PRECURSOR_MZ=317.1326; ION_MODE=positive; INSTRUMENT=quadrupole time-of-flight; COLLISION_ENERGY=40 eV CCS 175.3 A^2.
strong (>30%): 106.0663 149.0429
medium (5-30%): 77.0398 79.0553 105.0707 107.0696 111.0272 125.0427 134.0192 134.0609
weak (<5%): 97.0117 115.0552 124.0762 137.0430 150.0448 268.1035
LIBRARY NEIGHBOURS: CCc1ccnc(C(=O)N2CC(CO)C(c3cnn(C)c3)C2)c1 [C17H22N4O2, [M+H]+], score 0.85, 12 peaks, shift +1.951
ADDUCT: [M+H]+
FORMULA: C17H20N2O2S
PRECURSOR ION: C17H21N2O2S+
FRAGMENTS: 149.0429 C9H9S+; 137.0430 C8H9S+; 134.0609 C8H8NO+; 134.0192 C8H6S+; 125.0427 C7H9S+; 111.0272 C6H7S+; 106.0663 C7H8N+; 77.0398 C6H5+
GROUPS: amide; pyridine; thiophene
SMILES: Cc1ccc(C(=O)NCC2(C)OCCc3sccc32)nc1C
NAME: 5,6-dimethyl-N-({4-methyl-4H,6H,7H-thieno[3,2-c]pyran-4-yl}methyl)pyridine-2-carboxamide
